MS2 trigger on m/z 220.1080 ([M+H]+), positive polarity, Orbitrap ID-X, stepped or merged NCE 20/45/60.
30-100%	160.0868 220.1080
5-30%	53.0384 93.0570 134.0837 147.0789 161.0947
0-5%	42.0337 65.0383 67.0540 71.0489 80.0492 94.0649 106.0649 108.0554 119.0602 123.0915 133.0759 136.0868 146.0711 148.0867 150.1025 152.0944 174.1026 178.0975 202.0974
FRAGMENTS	202.0974 C11H12N3O+; 178.0975 C9H12N3O+; 161.0947 C9H11N3+; 160.0868 C9H10N3+; 147.0789 C8H9N3+
NEUTRAL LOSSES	H2O (water) to 202.0974; C2H4O2 (acetic acid) to 160.0868
FORMULA	C11H13N3O2
RDBE	7
SMILES	n12nccc1nc(C)c(CCC(=O)O)c2C
